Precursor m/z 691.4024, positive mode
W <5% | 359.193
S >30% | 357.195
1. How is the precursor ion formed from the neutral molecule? [2M+Na]+
2. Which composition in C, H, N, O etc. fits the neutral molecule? C19H27FN2O2
3. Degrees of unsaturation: 7
4. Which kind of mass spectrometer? Bruker timsTOF Pro 2
5. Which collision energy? 20/40/60 eV combined
6. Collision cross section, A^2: 259.5
